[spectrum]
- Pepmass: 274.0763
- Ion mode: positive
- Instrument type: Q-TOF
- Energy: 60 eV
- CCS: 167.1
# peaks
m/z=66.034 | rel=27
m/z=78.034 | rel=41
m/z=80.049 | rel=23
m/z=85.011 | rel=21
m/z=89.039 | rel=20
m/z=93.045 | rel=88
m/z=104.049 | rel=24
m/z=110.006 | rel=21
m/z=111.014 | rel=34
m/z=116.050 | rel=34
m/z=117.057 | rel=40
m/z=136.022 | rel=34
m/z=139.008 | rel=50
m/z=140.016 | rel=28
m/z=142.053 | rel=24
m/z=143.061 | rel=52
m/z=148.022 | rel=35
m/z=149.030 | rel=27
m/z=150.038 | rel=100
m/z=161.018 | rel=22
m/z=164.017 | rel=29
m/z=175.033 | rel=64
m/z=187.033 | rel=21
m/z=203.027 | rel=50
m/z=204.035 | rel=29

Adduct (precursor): [M+H]+. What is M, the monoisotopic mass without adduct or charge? 273.0684. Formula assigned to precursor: C12H12N5OS+. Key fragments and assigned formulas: 175.033 C9H7N2S+, 161.018 C8H5N2S+, 93.045 C5H5N2+. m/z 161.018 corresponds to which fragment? C8H5N2S+. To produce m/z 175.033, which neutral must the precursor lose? C3H5N3O. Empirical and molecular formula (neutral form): C12H11N5OS. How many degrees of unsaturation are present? 10. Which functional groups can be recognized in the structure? thiophene; pyrimidine. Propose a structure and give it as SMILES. Cc1csc2[nH]c(C=Cc3cnnn3C)nc(=O)c12.
